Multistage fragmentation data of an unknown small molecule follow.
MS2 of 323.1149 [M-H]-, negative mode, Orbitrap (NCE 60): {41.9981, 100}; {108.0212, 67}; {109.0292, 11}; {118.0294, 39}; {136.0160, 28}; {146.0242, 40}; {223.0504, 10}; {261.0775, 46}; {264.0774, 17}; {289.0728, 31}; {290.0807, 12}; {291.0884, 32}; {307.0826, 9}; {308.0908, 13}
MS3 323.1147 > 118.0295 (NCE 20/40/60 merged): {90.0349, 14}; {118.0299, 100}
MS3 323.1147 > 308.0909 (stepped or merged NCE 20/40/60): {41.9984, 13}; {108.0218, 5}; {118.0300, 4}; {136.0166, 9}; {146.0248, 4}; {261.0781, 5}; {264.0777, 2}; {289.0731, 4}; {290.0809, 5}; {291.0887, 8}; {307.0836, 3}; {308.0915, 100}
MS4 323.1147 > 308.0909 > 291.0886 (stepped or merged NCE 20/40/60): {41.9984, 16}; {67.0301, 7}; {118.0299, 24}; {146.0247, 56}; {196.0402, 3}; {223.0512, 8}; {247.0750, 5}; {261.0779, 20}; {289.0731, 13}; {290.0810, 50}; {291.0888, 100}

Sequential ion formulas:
C17H15N4O3- -(C10H11N3O2)-> C7H4NO-
C17H15N4O3- -(CH3)-> C16H12N4O3- -(HO)-> C16H11N4O2-
{"formula": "C17H16N4O3", "smiles": "COc1ccc(O)c(C(=O)NCc2ccc(-n3ccnc3)nc2)c1"}
